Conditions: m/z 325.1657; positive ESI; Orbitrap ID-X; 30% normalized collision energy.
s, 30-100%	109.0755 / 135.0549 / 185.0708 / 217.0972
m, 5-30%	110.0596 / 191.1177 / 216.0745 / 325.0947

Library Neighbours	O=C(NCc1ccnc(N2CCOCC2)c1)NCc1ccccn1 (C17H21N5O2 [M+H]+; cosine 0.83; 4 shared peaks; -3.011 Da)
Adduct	[M+H]+
Formula	C18H20N4O2
Groups	methoxy, urea, benzene ring, pyridine, indole
Smiles	COCCn1cc(NC(=O)NCc2ccccn2)c2ccccc21
